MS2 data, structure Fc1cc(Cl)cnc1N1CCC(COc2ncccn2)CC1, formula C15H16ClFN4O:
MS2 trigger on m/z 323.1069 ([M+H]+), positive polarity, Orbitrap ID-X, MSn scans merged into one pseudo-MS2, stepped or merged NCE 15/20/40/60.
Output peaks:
41.0387 5
69.0698 5
79.0542 3
81.0699 3
109.9791 4
147.9960 7
156.9964 3
159.0120 17
171.0122 3
173.0278 6
185.0278 3
197.0278 3
199.0434 3
227.0746 100
